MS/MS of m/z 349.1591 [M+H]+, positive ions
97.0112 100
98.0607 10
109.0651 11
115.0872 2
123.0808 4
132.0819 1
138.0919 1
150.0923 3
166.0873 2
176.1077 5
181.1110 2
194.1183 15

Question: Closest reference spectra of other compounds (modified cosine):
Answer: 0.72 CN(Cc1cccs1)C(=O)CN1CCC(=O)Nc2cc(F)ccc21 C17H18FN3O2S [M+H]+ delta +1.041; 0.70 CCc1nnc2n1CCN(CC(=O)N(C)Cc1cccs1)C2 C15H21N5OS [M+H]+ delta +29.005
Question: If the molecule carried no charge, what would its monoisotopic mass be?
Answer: 348.1508
Question: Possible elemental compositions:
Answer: C15H25FN2O4S (-0.2 ppm), C18H24N2O3S (+3.0 ppm), C13H24F4N2O2S (+6.8 ppm); 65 CHNOPSFCl formulas within 10 ppm
Question: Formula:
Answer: C18H24N2O3S
Question: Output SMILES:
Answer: CCc1ccc(C2COCCN2CC(=O)N(C)Cc2cccs2)o1
Question: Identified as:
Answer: 2-[3-(5-ethylfuran-2-yl)morpholin-4-yl]-N-methyl-N-[(thiophen-2-yl)methyl]acetamide
Question: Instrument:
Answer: Bruker timsTOF Pro 2
Question: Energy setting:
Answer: 40 eV
